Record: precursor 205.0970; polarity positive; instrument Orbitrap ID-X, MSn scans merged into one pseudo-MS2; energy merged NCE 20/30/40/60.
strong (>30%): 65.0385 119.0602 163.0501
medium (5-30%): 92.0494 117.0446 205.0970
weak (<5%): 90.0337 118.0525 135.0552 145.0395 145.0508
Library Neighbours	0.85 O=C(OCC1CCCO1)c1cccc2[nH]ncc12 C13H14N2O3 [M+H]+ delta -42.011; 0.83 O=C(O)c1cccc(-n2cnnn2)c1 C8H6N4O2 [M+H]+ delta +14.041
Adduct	[M+H]+
Candidate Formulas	C11H12N2O2 (-0.8 ppm), C6H13ClN6 (+3.4 ppm)
Formula	C11H12N2O2
Precursor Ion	C11H13N2O2+
Fragments	163.0501 C8H7N2O2+, 119.0602 C7H7N2+, 118.0525 C7H6N2+, 117.0446 C7H5N2+
Rdbe	7
Smiles	CC(C)n1cnc2cc(C(=O)O)ccc21
